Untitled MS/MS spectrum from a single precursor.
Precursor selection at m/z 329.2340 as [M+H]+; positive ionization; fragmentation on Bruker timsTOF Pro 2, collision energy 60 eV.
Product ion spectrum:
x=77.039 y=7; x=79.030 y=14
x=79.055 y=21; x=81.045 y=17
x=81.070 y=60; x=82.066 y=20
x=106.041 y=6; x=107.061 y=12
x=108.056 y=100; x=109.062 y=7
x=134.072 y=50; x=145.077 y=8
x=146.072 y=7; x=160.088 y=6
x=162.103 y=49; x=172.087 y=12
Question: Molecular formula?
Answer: C19H28N4O
Question: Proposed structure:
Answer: CC(NC(=O)C1CCN(c2cnccn2)CC1)C1CC2CCC1C2
